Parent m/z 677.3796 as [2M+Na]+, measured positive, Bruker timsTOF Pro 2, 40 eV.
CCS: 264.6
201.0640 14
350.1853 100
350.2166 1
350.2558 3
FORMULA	C19H25N3O2
GROUPS	amide, benzene ring, pyrimidine
SMILES	CCN(Cc1cccc(C)c1)C(=O)c1c(C)nc(C(C)C)[nH]c1=O
NAME	N-ethyl-4-methyl-N-[(3-methylphenyl)methyl]-6-oxo-2-(propan-2-yl)-1,6-dihydropyrimidine-5-carboxamide
